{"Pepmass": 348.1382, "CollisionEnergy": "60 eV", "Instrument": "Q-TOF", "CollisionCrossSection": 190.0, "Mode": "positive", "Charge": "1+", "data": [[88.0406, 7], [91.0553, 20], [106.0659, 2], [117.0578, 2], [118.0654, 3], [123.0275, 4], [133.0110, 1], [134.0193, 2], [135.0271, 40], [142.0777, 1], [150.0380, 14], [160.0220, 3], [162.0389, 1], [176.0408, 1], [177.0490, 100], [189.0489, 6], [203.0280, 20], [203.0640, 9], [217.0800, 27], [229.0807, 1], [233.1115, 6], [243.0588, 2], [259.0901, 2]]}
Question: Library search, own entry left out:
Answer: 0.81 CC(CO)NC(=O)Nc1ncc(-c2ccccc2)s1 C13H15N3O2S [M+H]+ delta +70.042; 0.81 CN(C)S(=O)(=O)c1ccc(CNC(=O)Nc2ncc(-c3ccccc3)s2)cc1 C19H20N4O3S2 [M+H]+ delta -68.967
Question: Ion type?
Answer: [M+H]+
Question: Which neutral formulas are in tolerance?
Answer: C17H21N3O3S (+1.6 ppm), C14H19F6NO2 (-3.1 ppm), C17H24ClF2NS (+6.7 ppm); 72 CHNOPSFCl formulas within 10 ppm
Question: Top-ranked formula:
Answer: C17H21N3O3S
Question: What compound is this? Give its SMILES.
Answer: COC(=O)NCC(=O)Nc1nc(-c2ccc(C(C)(C)C)cc2)cs1
